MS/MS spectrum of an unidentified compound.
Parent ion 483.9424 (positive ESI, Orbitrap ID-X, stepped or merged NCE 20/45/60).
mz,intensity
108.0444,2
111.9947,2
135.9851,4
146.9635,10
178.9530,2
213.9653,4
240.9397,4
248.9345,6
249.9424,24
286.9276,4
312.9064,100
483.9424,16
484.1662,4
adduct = [M+H]+
neutral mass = 482.9340
precursor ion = C18H12Cl2N3O3S3+
fragments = 312.9064 C11H3Cl2N2OS2+, 286.9276 C10H5Cl2N2S2+, 248.9345 C10H2ClN2S2+, 135.9851 C6H2NOS+
formula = C18H11Cl2N3O3S3
smiles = CS(=O)(=O)c1ccc(NC(=O)c2cc(C#N)c(Sc3c(Cl)cncc3Cl)s2)cc1
